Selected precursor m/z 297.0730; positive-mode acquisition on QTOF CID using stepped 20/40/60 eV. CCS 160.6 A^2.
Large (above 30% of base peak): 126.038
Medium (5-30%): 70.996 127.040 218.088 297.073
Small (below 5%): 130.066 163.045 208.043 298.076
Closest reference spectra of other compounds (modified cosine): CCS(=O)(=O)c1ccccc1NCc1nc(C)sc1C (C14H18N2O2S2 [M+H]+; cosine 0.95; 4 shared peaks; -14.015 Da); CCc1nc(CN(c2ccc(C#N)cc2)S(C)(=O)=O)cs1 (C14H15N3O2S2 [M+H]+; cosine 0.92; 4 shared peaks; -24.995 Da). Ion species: [M+H]+. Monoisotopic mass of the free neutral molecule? 296.0653. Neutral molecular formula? C13H16N2O2S2. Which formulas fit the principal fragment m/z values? 218.088 C12H14N2S+; 126.038 C6H8NS+. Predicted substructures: sulfone, aniline nitrogen, benzene ring, thiazole. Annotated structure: CCc1nc(CNc2ccccc2S(C)(=O)=O)cs1. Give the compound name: N-[(2-ethyl-1,3-thiazol-4-yl)methyl]-2-methanesulfonylaniline.
